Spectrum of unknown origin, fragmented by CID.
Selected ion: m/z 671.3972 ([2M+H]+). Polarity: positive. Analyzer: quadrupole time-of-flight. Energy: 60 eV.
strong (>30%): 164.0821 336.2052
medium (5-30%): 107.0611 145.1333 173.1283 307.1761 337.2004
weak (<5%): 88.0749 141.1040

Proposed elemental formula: C16H25N5O3
Q: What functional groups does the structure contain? amide; lactam; methoxy; secondary amine; pyrrolidine; pyrazole
Putative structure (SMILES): COCCN1CCCN(C(=O)c2cn[nH]c2C2CCNC2)CC1=O
